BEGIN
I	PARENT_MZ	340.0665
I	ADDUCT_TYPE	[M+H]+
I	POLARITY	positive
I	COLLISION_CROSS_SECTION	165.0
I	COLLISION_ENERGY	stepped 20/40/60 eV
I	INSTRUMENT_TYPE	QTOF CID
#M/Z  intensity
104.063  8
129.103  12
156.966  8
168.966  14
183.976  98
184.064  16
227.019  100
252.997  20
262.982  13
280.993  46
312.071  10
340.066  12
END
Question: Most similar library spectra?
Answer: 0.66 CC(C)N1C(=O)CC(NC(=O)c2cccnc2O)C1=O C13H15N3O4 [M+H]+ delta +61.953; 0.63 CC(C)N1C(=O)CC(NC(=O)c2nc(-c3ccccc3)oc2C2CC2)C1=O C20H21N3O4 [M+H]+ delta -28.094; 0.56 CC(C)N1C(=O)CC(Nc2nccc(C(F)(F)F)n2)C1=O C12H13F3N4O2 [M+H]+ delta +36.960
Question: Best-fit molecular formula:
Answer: C14H18BrN3O2
Question: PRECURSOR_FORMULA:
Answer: C14H19BrN3O2+
Question: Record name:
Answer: 2-(2-bromophenyl)-3-oxo-N-(propan-2-yl)piperazine-1-carboxamide
Question: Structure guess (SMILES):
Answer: O=C(NC(C)C)N1CCNC(=O)C1c1ccccc1Br
